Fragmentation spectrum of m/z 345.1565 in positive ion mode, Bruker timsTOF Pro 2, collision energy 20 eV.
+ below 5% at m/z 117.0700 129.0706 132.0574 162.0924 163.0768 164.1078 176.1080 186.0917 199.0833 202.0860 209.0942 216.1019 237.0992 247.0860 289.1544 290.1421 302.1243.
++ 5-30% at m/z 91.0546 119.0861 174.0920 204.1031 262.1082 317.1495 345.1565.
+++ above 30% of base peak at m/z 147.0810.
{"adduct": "[M+H]+", "formula": "C17H20N4O4", "smiles": "COc1ccccc1C1(NC(=O)c2cn(C3COCC3O)nn2)CC1"}
